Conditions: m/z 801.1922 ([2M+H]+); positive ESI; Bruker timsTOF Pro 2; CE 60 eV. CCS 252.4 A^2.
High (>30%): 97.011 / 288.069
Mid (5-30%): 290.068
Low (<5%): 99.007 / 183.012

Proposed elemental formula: C20H20N2O3S2
Unsaturation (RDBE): 12
Structure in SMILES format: Cc1ccc(S(=O)(=O)NCc2ccccc2)cc1C(=O)NCc1cccs1
